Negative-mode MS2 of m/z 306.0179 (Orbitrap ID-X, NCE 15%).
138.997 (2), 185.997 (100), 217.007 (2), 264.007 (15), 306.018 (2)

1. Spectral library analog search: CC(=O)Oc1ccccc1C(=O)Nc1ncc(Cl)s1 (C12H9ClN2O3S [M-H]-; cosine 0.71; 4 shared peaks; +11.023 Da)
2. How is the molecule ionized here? [M-H]-
3. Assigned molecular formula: C12H9N3O5S
4. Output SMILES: CC(=O)Oc1ccccc1C(=O)Nc1ncc([N+](=O)[O-])s1
5. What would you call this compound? Nitazoxanide
